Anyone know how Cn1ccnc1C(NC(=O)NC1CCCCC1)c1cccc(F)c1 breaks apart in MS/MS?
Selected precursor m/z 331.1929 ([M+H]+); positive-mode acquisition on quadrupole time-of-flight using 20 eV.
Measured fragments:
189.083 100
206.109 34
232.089 60
331.194 3
Ion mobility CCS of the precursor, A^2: 182.9
